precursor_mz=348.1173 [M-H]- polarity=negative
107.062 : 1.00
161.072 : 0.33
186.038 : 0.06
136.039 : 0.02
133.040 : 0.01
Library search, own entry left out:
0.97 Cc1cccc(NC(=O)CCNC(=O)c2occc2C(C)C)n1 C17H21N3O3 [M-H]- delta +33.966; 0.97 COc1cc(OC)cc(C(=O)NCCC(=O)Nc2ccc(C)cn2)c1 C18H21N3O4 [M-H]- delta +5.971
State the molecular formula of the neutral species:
C17H17F2N3O3
Which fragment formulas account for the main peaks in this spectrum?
186.038 C8H6F2NO2-; 161.072 C9H9N2O-
Functional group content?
amide; benzene ring; pyridine
Output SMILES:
Cc1cccc(NC(=O)CCNC(=O)c2cccc(OC(F)F)c2)n1
Instrument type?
Bruker timsTOF Pro 2
Which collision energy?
40 eV
Collision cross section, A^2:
178.2
